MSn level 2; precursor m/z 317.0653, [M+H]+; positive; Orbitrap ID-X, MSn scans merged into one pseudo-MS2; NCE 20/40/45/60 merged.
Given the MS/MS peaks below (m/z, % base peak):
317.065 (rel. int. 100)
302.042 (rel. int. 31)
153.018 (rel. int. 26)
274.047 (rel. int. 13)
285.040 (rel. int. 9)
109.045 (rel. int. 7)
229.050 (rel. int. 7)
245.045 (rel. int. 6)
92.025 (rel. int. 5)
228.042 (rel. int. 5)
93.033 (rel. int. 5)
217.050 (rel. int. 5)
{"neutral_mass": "316.0583", "formula": "C16H12O7", "name": "Tamarixetin", "smiles": "COc1ccc(-c2oc3cc(O)cc(O)c3c(=O)c2O)cc1O"}
